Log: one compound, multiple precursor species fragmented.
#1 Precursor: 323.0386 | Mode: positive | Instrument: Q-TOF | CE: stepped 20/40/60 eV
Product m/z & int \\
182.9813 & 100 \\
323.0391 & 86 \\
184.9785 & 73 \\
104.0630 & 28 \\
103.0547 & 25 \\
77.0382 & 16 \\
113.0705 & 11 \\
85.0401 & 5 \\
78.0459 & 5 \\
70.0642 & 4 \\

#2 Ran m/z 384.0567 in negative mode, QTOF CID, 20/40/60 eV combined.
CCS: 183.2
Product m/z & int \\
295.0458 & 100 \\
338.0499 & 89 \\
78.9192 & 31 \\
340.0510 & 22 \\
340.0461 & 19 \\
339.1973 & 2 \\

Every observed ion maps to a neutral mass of 339.0579 from 323.0386 as [M+H-NH3]+; 339.0585 from 384.0567 as [M+HCOO]-.
FORMULA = C14H18BrN3O2
FRAGMENTS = from the [M+HCOO]- precursor, 338.0499 C14H17BrN3O2-; 295.0458 C13H16BrN2O-; 78.9192 Br-
SMILES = Cc1ccc(CC(=O)NC2CCN(C(N)=O)C2)cc1Br
